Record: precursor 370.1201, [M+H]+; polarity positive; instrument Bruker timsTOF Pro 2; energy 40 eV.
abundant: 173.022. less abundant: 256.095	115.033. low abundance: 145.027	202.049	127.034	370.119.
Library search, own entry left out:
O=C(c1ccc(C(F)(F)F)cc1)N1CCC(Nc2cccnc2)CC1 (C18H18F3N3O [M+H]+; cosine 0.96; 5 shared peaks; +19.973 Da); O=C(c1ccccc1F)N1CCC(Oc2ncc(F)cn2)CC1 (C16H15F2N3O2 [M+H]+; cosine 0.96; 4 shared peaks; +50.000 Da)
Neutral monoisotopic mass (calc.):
369.1123
Formula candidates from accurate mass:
C17H18F3N3OS (+1.5 ppm), C11H23N5O5S2 (-3.4 ppm), C8H17F5N7O2P (+7.2 ppm), C10H23F3N3O4PS (+7.9 ppm); 109 CHNOPSFCl formulas within 10 ppm
Formula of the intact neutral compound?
C17H18F3N3OS
Canonical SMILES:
Cc1csc(NC2CCN(C(=O)c3cccc(C(F)F)c3F)CC2)n1
